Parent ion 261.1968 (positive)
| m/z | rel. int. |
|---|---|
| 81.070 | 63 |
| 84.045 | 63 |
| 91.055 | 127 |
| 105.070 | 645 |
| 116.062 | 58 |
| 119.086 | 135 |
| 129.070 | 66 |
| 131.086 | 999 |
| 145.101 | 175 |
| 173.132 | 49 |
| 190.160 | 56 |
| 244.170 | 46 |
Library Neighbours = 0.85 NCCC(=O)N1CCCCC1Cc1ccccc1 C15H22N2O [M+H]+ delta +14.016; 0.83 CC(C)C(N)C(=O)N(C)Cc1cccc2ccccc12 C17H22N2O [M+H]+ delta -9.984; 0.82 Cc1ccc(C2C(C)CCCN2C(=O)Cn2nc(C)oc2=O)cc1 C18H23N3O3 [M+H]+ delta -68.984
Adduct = [M+H]+
Candidate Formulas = C13H25FN2O2 (-1.9 ppm), C16H24N2O (+2.5 ppm), C14H29O2P (-3.8 ppm), C15H29ClO (-4.5 ppm); 5 CHNOPSFCl formulas within 10 ppm
Formula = C16H24N2O
Precursor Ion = C16H25N2O+
Fragments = 145.101 C11H13+; 131.086 C10H11+; 119.086 C9H11+; 105.070 C8H9+; 91.055 C7H7+
Groups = amide; primary amine; benzene ring; pyrrolidine
Smiles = CCC1C(c2ccc(C)cc2)CCN1C(=O)CCN
Instrument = Bruker timsTOF Pro 2
Collision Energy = 40 eV
Ccs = 167.8
